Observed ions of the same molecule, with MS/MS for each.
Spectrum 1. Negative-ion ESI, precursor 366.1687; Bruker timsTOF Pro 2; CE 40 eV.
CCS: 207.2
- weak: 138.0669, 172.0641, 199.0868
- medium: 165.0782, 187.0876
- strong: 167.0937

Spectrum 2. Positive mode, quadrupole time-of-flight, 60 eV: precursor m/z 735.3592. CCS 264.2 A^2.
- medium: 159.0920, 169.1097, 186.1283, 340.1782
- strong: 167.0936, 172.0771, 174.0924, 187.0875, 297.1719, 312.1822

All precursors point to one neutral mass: 367.1760 from 366.1687 as [M-H]-, 367.1760 from 735.3592 as [2M+H]+.
{"formula": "C18H21N7O2", "fragments": "from the [2M+H]+ precursor, 169.1097 C7H13N4O+; 167.0936 C7H11N4O+", "smiles": "CCc1ccccc1-n1cc(C(=O)N2CCCC(c3nc(=O)[nH][nH]3)C2)nn1"}
